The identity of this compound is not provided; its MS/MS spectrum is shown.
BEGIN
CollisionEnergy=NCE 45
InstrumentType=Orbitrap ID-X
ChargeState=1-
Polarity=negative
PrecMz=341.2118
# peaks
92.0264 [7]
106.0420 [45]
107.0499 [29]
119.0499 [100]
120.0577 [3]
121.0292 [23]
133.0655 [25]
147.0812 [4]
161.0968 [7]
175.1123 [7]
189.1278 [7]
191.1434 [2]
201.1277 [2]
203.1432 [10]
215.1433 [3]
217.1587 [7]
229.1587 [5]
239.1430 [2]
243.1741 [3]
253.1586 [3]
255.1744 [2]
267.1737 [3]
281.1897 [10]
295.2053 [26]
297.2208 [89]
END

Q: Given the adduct [M-H]-, what is the neutral mass? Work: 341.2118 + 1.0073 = 342.2191 Da.
Within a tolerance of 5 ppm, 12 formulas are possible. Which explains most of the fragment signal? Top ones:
C22H30O3 -1.2 ppm, 100%
C17H31ClN4O +1.3 ppm, 69%
C16H31N4O2P +1.8 ppm, 100%
C15H27FN6O2 +3.3 ppm, 73%
C19H31FO4 -4.6 ppm, 65%
Rather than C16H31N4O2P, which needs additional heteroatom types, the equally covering C22H30O3 is selected (-1.2 ppm, RDBE 8).
How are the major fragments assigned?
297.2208 C21H29O-, loss of carbon dioxide (CO2)
295.2053 C21H27O-, loss of formic acid (or H2O + CO) (CH2O2)
133.0655 C9H9O-, loss of C13H20O2
121.0292 C7H5O2-, loss of C15H24O
119.0499 C8H7O-, loss of C14H22O2
107.0499 C7H7O-, loss of C15H22O2
106.0420 C7H6O-, loss of C15H23O2
Substructure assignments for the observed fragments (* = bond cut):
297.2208 *c1c(O)cccc1CCCCCCCC=CCC=CCC=C
295.2053 *c1c(O)cccc1CCCCCCCC=CCC=CCC=C
133.0655 *CCCc1cccc(O)c1*
119.0499 *CCc1cccc(O)c1*
Everything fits 2-Hydroxy-6-pentadeca-8,11,14-trienylbenzoic acid, C22H30O3, SMILES C=CCC=CCC=CCCCCCCCc1cccc(O)c1C(=O)O.
From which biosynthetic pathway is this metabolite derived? Polyketides / Aromatic polyketides / Catechols with side chains
